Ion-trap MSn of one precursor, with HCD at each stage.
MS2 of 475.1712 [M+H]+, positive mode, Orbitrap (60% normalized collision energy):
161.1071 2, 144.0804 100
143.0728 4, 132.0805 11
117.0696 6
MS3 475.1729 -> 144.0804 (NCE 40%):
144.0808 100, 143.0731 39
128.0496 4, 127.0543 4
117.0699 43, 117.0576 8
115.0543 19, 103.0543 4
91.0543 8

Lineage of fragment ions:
C24H31N2O4S2+ -(C14H21NO4S2)-> C10H10N+
FORMULA: C24H30N2O4S2
SMILES: CC(C)(C)c1ccc(S(=O)(=O)C2CS(=O)(=O)CC2NCCc2c[nH]c3ccccc23)cc1
